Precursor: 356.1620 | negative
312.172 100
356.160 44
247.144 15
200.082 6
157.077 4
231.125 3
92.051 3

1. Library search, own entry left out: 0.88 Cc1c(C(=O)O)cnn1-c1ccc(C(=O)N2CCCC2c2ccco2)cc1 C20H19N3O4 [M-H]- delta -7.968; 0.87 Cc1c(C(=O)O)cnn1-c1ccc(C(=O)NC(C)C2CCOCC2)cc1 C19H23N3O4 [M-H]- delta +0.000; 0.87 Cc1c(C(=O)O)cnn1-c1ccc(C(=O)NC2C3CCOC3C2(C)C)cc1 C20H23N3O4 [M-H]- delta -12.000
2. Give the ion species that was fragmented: [M-H]-
3. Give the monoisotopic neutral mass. 357.1689
4. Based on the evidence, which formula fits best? C19H23N3O4
5. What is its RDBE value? 10
6. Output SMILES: Cc1c(C(=O)O)cnn1-c1ccc(C(=O)NCC2CCCCC2O)cc1
7. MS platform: Bruker timsTOF Pro 2
8. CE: stepped 20/40/60 eV
9. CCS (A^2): 205.5
